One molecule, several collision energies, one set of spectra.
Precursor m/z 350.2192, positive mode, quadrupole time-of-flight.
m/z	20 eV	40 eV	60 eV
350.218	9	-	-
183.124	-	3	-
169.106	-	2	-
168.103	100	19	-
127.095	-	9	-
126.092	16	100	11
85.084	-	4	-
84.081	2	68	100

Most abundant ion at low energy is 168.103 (C9H14NO2+); at high energy it is 84.081 (C5H10N+).
{"adduct": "[M+H]+", "fragments": "168.103 C9H14NO2+, 126.092 C7H12NO+, 84.081 C5H10N+", "formula": "C17H27N5O3", "smiles": "C1CCCC(CC(=O)N2CCOC(c3nc(CC)n[nH]3)C2)N1C(C)=O"}
